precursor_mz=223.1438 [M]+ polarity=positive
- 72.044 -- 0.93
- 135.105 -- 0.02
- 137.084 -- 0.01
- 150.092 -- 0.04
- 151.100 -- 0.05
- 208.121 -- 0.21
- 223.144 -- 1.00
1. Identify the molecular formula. C12H19N2O2+
2. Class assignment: Benzenoids > Benzene and substituted derivatives > Phenoxy compounds
3. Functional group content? quaternary ammonium; carbamate; benzene ring
4. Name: Neostigmine
5. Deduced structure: CN(C)C(=O)Oc1cccc([N+](C)(C)C)c1
6. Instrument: Orbitrap ID-X
7. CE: stepped or merged NCE 20/45/60
